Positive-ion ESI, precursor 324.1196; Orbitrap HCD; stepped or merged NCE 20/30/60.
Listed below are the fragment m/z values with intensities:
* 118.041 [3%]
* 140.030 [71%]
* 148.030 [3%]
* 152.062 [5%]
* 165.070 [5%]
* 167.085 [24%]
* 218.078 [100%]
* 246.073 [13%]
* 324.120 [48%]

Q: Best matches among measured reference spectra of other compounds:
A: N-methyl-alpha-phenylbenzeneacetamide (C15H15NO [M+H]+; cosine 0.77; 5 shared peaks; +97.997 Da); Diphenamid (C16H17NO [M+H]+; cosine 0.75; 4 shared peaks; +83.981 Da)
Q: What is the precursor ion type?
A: [M+H]+
Q: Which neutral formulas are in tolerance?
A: C20H15F2NO (+0.5 ppm), C8H18FN9S2 (+3.9 ppm), C10H21F3NO5P (+4.3 ppm); 27 CHNOPSFCl formulas within 5 ppm
Q: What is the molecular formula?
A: C20H15F2NO
Q: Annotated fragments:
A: 218.078 C13H10F2N+; 167.085 C13H11+; 140.030 C7H4F2N+
Q: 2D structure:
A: O=C(Nc1c(F)cccc1F)C(c1ccccc1)c1ccccc1
Q: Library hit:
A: N-(2,6-difluorophenyl)-2,2-diphenylacetamide
